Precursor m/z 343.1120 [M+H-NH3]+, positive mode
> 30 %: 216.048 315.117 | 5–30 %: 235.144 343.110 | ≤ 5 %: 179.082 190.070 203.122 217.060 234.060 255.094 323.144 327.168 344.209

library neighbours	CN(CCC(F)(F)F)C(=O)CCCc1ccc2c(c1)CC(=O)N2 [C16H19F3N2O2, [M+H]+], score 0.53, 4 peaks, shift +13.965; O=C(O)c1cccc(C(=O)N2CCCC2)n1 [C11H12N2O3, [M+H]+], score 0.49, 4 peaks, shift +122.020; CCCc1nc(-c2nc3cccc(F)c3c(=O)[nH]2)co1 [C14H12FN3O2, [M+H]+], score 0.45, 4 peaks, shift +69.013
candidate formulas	C23H18FNO2 (-2.5 ppm), C18H21N3O3S (+2.5 ppm), C15H20ClF2N5O (-3.3 ppm), C19H22NO4P (+7.3 ppm), C18H18FN3O4 (+8.7 ppm); 78 CHNOPSFCl formulas within 10 ppm
formula	C18H21N3O3S
smiles	C(=O)(c1csc(Cc2ccc(C)cc2)n1)N1CCOC(C)C1C(N)=O
name	(2R,3S)-2-methyl-4-{2-[(4-methylphenyl)methyl]-1,3-thiazole-4-carbonyl}morpholine-3-carboxamide
instrument	Bruker timsTOF Pro 2
collision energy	20 eV
ccs	182.6
